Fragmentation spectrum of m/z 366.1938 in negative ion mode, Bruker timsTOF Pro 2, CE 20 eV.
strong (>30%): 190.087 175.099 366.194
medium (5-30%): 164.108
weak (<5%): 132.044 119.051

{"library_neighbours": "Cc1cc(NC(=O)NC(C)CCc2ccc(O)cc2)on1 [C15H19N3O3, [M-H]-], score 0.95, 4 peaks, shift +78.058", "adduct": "[M-H]-", "neutral_mass": "367.2008", "candidate_formulas": "C20H25N5O2 (+0.7 ppm), C18H24F3N5 (+7.3 ppm), C20H30FNO2S (+8.0 ppm), C17H29N5O2S (-8.5 ppm); 34 CHNOPSFCl formulas within 10 ppm", "formula": "C20H25N5O2", "groups": "phenol, urea, benzene ring, pyridine, pyrazole", "smiles": "CC(CCc1ccc(O)cc1)NC(=O)Nc1cnc2c(cnn2C(C)C)c1"}
